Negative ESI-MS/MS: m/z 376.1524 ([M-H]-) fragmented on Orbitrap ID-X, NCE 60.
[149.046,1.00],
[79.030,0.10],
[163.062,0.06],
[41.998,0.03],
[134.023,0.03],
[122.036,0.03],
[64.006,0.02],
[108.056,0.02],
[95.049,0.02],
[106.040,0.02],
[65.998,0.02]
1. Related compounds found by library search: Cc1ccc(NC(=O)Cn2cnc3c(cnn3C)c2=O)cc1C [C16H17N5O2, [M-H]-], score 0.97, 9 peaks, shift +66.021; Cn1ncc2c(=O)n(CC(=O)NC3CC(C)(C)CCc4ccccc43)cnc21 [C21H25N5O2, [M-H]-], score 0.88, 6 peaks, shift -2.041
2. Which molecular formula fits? C19H19N7O2
3. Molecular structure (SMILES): C(C(=O)Nc1cc(C)nn1Cc1ccccc1)n1cnc2c(cnn2C)c1=O
